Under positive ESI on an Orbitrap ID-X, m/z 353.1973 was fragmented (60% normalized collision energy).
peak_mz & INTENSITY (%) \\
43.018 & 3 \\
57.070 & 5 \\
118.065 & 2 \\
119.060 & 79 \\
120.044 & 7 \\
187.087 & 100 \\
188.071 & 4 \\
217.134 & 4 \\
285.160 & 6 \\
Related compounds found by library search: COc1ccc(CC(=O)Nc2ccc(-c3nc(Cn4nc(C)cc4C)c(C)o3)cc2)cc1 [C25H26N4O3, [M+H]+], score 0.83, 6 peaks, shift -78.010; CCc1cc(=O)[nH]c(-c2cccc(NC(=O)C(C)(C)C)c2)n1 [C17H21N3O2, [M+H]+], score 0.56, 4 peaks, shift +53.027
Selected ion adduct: [M+H]+
Formula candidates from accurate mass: C11H26FN8O2P (0.0 ppm), C20H24N4O2 (+0.3 ppm), C20H32OS2 (+1.6 ppm), C17H25FN4O3 (-3.0 ppm); 22 CHNOPSFCl formulas within 5 ppm
Provide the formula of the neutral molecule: C20H24N4O2
Which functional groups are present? amide; benzene ring; pyrazole
Annotated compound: 3,3-DIMETHYL-N-(4-{5-METHYL-4-[(1H-PYRAZOL-1-YL)METHYL]-1,3-OXAZOL-2-YL}PHENYL)BUTANAMIDE
Putative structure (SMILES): Cc1oc(-c2ccc(NC(=O)CC(C)(C)C)cc2)nc1Cn1cccn1
